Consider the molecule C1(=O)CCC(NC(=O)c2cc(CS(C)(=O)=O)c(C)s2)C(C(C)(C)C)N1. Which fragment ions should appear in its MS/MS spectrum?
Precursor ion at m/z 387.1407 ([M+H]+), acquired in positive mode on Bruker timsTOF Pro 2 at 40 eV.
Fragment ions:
dominant [above 30% of base peak]: 137.0064; 138.0142; 216.9993
intermediate [5-30%]: 110.0192; 154.0327; 218.9944
minor [below 5%]: 84.0445; 98.0610; 140.0094; 154.0091
CCS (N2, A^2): 185.8
